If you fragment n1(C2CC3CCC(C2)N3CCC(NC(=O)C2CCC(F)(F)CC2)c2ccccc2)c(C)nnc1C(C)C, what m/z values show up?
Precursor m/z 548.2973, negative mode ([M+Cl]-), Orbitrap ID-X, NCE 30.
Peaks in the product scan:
big peaks | 548.3017, 512.3198, 480.1331, 479.3001
